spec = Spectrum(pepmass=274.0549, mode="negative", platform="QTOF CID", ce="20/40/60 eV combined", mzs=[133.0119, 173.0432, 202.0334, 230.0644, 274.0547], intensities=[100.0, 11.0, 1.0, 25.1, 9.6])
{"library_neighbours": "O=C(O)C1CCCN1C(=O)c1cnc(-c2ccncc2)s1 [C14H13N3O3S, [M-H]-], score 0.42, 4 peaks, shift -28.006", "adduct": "[M-H]-", "formula": "C14H13NO3S", "smiles": "O=C(O)C1CCCN1C(=O)c1cc2ccccc2s1"}
